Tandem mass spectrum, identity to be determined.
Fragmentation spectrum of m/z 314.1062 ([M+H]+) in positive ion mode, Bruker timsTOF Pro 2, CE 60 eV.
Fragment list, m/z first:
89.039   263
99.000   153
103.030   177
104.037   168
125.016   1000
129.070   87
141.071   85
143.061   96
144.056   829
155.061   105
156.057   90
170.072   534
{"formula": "C17H16ClN3O", "smiles": "N#Cc1ccnc(N2CCC(O)(Cc3cccc(Cl)c3)C2)c1"}
